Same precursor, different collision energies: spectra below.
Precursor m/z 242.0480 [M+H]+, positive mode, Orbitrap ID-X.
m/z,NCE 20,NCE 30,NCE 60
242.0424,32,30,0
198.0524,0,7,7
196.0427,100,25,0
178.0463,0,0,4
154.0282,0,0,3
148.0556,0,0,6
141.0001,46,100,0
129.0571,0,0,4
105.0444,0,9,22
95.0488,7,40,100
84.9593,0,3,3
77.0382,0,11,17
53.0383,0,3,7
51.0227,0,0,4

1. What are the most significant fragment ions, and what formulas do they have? 196.0427 C9H10NO2S+; 141.0001 C6H5O2S+; 77.0382 C6H5+
2. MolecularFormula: C10H11NO4S
3. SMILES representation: O=C(O)C1CCN1S(=O)(=O)c1ccccc1
